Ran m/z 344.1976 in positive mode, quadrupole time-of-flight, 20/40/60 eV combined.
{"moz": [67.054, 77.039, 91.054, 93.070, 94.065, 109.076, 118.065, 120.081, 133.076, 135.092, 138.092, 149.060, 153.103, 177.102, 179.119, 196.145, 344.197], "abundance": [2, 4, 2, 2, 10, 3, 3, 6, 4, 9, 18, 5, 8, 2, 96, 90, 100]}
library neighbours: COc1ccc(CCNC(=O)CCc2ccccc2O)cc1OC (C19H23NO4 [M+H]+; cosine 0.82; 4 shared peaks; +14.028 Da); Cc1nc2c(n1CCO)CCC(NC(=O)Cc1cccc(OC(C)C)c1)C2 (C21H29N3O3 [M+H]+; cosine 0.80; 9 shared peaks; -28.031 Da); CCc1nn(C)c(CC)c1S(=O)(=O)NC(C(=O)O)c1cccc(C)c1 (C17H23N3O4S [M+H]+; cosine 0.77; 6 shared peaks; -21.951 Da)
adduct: [M+H]+
formula: C19H25N3O3
precursor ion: C19H26N3O3+
fragments: 196.145 C10H18N3O+, 179.119 C10H15N2O+, 153.103 C8H13N2O+, 138.092 C8H12NO+, 135.092 C8H11N2+
smiles: N(C(=O)c1cc(C)cc(C)c1O)C1CCc2c(nc(C)n2CCO)C1
